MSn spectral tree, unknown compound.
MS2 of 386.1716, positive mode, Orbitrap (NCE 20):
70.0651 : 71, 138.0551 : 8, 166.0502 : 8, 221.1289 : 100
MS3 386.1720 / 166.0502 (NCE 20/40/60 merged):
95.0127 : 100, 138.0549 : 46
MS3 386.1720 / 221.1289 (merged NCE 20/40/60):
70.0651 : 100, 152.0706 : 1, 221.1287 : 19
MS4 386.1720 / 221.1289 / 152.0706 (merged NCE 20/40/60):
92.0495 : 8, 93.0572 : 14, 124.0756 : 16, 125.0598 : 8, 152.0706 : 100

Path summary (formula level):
C20H24N3O5+, minus C12H16N2O2 gives C8H8NO3+
C20H24N3O5+, minus C8H7NO3 gives C12H17N2O2+, minus C4H7N gives C8H10NO2+
How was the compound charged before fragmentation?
[M+H]+
Assigned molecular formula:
C20H23N3O5
Enter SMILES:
COc1ccc(NC(=O)C2CCCN2C(=O)C(C)NC(=O)c2ccco2)cc1
